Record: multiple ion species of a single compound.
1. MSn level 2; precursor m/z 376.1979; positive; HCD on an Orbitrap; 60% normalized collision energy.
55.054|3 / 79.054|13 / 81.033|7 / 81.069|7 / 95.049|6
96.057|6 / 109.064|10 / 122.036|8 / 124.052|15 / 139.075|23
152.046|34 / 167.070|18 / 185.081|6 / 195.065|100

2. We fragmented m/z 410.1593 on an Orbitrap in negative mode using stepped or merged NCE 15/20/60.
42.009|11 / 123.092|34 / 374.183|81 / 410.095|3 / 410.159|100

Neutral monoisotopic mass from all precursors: 375.1906 from 376.1979 as [M+H]+; 375.1899 from 410.1593 as [M+Cl]-.
Formula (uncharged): C18H25N5O4
Fragment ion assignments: from the [M+Cl]- precursor, 374.183 C18H24N5O4-
Structure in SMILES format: O(C)c1cc(C(=O)NCc2nnnn2C2CCCCC2)cc(OC)c1OC
